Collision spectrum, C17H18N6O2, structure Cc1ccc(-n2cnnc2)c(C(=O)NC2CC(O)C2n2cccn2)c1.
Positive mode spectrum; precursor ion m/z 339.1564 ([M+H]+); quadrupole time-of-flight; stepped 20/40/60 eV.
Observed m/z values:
77.0394 8 C6H5+
104.0501 28 C7H6N+
116.0501 7 C8H6N+
130.0658 6 C9H8N+
131.0615 7
143.0599 4 C9H7N2+
144.0456 19 C9H6NO+
154.0979 11 C7H12N3O+
159.0559 52
161.0714 4
184.0870 9
185.0839 4 C10H9N4+
186.0669 90 C10H8N3O+
211.0976 7 C12H11N4+
226.0984 3 C13H12N3O+
227.0944 4 C12H11N4O+
229.1087 3 C12H13N4O+
253.1090 11 C14H13N4O+
271.1194 5 C14H15N4O2+
339.1572 100 C17H19N6O2+
Ion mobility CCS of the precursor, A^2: 182.5
